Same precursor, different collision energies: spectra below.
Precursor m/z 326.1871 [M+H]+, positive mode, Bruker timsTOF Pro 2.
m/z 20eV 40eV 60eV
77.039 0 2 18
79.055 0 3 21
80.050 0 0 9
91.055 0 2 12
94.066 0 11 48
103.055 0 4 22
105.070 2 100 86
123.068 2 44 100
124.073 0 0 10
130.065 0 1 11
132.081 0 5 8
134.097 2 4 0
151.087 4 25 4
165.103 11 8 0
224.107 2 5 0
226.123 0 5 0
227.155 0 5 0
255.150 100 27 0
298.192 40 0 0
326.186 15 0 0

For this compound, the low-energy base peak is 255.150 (C16H19N2O+) and the high-energy base peak is 123.068 (C7H9NO+).
- Which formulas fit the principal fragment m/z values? 298.192 C18H24N3O+, 255.150 C16H19N2O+, 165.103 C9H13N2O+, 151.087 C8H11N2O+, 130.065 C9H8N+, 123.068 C7H9NO+, 105.070 C8H9+, 103.055 C8H7+
- Neutral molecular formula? C19H23N3O2
- Report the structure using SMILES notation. Cn1ccc(CN2CCCNC(=O)C2Cc2ccccc2)cc1=O
